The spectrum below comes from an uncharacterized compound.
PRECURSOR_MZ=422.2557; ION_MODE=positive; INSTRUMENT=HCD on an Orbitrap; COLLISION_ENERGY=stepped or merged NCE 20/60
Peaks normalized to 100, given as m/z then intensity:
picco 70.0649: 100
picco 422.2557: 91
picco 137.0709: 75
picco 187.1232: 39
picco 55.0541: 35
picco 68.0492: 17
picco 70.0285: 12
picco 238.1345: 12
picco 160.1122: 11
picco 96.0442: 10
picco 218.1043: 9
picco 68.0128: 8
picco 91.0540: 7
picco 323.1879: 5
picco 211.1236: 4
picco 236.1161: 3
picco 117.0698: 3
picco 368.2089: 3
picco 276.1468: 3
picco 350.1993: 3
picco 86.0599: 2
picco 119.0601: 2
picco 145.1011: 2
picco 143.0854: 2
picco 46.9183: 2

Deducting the [M+H]+ adduct from the precursor gives 422.2557 - 1.0073 = 421.2484 Da.
Considering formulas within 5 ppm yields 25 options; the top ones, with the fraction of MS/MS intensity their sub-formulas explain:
C21H32FN5O3 -1.2 ppm, 96%
C15H33FN9O2P +1.3 ppm, 98%
C24H31N5O2 +1.5 ppm, 99%
C22H36N3O3P -2.4 ppm, 96%
C23H36ClN3O2 -2.8 ppm, 95%
Parsimony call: C24H31N5O2 (+1.5 ppm, RDBE 12) beats C15H33FN9O2P, which covers the fragments equally but needs more heteroatom kinds.
Explained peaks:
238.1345 C15H16N3+, loss of C9H16N2O2
218.1043 C10H12N5O+, loss of C14H20O
160.1122 C11H14N+, loss of C13H18N4O2
96.0442 C5H6NO+, loss of C19H26N4O
70.0649 C4H8N+, loss of C20H24N4O2; pyrrolinium (proline/pyrrolidine immonium)
70.0285 C3H4NO+, loss of C21H28N4O
68.0492 C4H6N+, loss of C20H26N4O2
68.0128 C3H2NO+, loss of C21H30N4O
55.0541 C4H7+, loss of C20H25N5O2
Structural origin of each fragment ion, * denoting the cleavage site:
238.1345 *c1cc(*)nc(N2CCCC(c3ccccc3)C2)n1
160.1122 *N1CCCC(c2ccccc2)C1
96.0442 *C(=O)NCC1CC1
70.0649 *NCC1CC1
With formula C24H31N5O2, the structure that explains the spectrum is O=C(NCC1CC1)c1cc(N2CCC(O)C2)nc(N2CCCC(c3ccccc3)C2)n1.
